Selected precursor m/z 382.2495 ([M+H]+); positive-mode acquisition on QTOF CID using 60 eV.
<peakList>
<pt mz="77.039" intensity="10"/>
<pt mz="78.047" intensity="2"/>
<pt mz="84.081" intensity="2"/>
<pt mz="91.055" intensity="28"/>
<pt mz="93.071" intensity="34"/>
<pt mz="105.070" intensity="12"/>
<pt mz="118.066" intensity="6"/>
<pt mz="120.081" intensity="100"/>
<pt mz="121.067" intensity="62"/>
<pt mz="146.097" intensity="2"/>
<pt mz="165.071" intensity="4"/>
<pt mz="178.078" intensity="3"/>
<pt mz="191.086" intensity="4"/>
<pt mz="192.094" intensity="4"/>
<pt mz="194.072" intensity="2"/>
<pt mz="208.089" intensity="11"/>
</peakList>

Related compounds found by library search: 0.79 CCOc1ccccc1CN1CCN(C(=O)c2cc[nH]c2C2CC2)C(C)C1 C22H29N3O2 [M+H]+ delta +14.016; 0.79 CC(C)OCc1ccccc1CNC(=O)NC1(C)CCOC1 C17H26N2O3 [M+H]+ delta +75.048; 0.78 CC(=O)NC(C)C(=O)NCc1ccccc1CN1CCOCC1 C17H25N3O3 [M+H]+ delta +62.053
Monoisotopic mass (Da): 381.2416
Formula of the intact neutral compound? C23H31N3O2
What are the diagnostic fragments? 91.055 = benzyl/tropylium; 77.039 = phenyl
What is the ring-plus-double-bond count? 10
SMILES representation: CCN1CCN(Cc2ccccc2CNC(=O)Cc2cccc(OC)c2)CC1
